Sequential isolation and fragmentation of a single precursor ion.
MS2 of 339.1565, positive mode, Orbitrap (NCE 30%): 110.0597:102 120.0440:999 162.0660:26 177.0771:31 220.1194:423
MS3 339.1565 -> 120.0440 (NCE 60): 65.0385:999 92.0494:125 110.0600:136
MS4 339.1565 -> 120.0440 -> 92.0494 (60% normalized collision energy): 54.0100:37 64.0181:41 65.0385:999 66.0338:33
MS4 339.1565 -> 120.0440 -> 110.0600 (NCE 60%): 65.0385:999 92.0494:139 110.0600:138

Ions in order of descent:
C17H19N6O2+ -(C10H13N5O)-> C7H6NO+ -(CO)-> C6H6N+
Adduct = [M+H]+
Formula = C17H18N6O2
Smiles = Cc1noc2ncnc(N3CCN(C(=O)Cc4ccccn4)CC3)c12
